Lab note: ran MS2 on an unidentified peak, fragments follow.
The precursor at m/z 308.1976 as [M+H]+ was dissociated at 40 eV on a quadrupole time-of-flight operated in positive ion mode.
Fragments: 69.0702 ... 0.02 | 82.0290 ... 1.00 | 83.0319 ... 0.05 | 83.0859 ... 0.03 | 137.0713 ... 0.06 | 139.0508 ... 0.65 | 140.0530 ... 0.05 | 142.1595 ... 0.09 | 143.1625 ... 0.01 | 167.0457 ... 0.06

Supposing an [M+H]+ ion, M works out to 308.1976 - 1.0073 = 307.1903 Da.
At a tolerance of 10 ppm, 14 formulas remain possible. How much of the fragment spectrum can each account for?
C9H25N9OS +0.2 ppm, 62%
C16H25N3O3 +2.4 ppm, 94%
C14H22FN7 -5.7 ppm, 59%
C10H26N7O2P +5.7 ppm, 59%
C9H22FN9O2 +7.4 ppm, 59%
C16H25N3O3 (+2.4 ppm, RDBE 6) gives the best fit to the product ions.
Fragment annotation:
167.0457 C7H7N2O3+, loss of C9H19N
142.1595 C9H20N+, loss of C7H6N2O3
139.0508 C6H7N2O2+, loss of C10H19NO
82.0290 C4H4NO+, loss of C12H22N2O2
The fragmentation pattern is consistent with C(=O)(Cn1ccc(=O)n(C)c1=O)N1CCCC(C)C1CCC, formula C16H25N3O3.
Some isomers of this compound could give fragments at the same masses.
